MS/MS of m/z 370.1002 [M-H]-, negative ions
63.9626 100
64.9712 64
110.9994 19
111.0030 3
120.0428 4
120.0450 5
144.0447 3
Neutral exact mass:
371.1070
Neutral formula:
C16H22ClN3O3S
Major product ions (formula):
120.0450 C7H6NO-, 110.9994 C6H4Cl-, 64.9712 HO2S-, 63.9626 O2S-
What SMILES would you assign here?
CN1CCC(NS(=O)(=O)C2CN(C(=O)c3cccc(Cl)c3)C2)CC1
Which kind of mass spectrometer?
Bruker timsTOF Pro 2
Which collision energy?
60 eV
CCS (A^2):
191.7
